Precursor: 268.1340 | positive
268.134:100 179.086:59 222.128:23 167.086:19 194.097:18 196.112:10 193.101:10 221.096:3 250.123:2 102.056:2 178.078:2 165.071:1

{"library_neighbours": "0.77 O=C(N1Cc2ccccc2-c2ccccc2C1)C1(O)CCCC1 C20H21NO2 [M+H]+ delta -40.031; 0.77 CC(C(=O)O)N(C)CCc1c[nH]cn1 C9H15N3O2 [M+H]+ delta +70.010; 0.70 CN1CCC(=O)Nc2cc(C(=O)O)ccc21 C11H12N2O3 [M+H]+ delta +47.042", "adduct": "[M+H]+", "candidate_formulas": "C11H23Cl2N3 (-0.7 ppm), C9H19ClFN5O (+1.9 ppm), C17H17NO2 (+3.0 ppm), C11H19F2NO4 (-5.6 ppm); 16 CHNOPSFCl formulas within 10 ppm", "formula": "C17H17NO2", "precursor_ion": "C17H18NO2+", "fragments": "222.128 C16H16N+, 196.112 C14H14N+, 194.097 C14H12N+, 179.086 C14H11+, 167.086 C13H11+", "smiles": "CC(O)C(=O)N1Cc2ccccc2-c2ccccc2C1", "name": "1-{9-azatricyclo[9.4.0.0,2,7]pentadeca-1(15),2,4,6,11,13-hexaen-9-yl}-2-hydroxypropan-1-one", "instrument": "Bruker timsTOF Pro 2", "collision_energy": "20 eV"}
